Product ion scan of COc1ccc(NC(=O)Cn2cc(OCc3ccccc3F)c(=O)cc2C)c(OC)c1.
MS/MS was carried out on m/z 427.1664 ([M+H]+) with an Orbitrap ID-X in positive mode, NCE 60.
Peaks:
109.0444 100 C7H6F+
110.0597 3 C6H8NO+
137.0593 4 C8H9O2+
138.0547 6 C7H8NO2+
139.0624 3 C7H9NO2+
148.0389 4 C8H6NO2+
163.0624 9 C9H9NO2+
164.0702 6 C9H10NO2+
166.0497 3 C8H8NO3+
206.0974 3 C12H13FNO+
229.0970 11
261.1227 3 C14H17N2O3+
